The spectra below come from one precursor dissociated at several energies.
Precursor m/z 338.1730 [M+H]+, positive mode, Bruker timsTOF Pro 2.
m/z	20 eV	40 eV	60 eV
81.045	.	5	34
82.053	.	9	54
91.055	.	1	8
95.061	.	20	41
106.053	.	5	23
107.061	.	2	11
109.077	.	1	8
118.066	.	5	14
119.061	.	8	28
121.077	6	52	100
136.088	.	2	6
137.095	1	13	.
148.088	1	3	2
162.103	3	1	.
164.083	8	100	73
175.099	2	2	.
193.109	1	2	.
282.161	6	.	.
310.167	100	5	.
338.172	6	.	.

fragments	164.083 C8H10N3O+, 121.077 C7H9N2+, 119.061 C7H7N2+, 107.061 C6H7N2+, 106.053 C6H6N2+, 95.061 C5H7N2+, 82.053 C4H6N2+, 81.045 C4H5N2+
formula	C17H19N7O
smiles	Cc1ccc(-c2nnn(CC(=O)NC3CCc4nccn4C3)n2)cc1
